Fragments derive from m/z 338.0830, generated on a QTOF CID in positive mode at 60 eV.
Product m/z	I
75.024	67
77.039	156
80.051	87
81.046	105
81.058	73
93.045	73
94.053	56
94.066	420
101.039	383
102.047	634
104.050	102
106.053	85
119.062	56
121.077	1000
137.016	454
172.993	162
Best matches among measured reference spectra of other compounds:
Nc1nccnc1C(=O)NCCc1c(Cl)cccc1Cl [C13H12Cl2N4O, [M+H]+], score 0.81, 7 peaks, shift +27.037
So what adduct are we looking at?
[M+H]+
Formula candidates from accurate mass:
C20H8FN5 (-1.9 ppm), C13H20ClNO5S (+1.9 ppm), C16H17Cl2N3O (+2.5 ppm), C19H13ClFN3 (-7.4 ppm), C10H19F3NO4PS (+9.7 ppm); 90 CHNOPSFCl formulas within 10 ppm
Formula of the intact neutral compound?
C16H17Cl2N3O
Diagnostic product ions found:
77.039 = phenyl
Connectivity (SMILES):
O=C(NCCc1ccc(Cl)cc1Cl)C1CCCc2[nH]ncc21
